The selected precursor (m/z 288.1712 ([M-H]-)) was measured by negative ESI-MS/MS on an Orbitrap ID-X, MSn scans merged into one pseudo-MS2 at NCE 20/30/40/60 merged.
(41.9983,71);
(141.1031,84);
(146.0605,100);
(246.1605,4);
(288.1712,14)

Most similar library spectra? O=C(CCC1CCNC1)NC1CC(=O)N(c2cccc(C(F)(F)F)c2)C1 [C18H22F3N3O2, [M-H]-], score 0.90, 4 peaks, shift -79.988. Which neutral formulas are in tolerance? C11H24ClN7 (+1.1 ppm), C16H23N3O2 (-1.9 ppm), C11H23F4N3O (+2.6 ppm), C9H23N9S (-4.3 ppm); 5 CHNOPSFCl formulas within 5 ppm. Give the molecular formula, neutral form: C16H23N3O2. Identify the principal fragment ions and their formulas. 146.0605 C9H8NO-; 141.1031 C7H13N2O-; 41.9983 CNO-. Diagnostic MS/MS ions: 41.9983 = cyanate. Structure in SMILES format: NC(=O)C(Cc1ccccc1)NC(=O)CCC1CCNC1.
